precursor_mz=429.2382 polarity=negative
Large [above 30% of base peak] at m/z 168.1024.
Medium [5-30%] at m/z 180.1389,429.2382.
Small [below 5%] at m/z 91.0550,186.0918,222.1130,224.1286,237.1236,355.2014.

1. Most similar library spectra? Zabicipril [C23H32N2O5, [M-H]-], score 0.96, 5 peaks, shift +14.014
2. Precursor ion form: [M-H]-
3. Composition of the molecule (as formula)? C24H34N2O5
4. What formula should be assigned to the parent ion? C24H33N2O5-
5. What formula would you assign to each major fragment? 186.0918 C12H12NO-; 180.1389 C11H18NO-; 168.1024 C9H14NO2-
6. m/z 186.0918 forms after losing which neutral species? C12H21NO4
7. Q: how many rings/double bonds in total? 9
8. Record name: trandolapril
9. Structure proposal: CCOC(=O)C(CCc1ccccc1)NC(C)C(=O)N1C(C(=O)O)CC2CCCCC21
10. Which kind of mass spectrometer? Orbitrap ID-X
11. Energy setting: NCE 30
